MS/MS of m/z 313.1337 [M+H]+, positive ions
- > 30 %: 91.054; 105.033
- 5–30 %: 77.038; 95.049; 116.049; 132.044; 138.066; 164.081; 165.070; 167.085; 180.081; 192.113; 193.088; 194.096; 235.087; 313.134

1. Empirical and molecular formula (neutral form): C21H16N2O
2. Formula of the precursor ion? C21H17N2O+
3. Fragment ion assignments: 235.087 C15H11N2O+, 77.038 C6H5+
4. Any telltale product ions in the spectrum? 77.038 = phenyl
5. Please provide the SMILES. O=c1n(-c2ccccc2)cc(-c2ccccc2)n1-c1ccccc1
6. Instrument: Orbitrap ID-X
7. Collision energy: 60% (normalized)
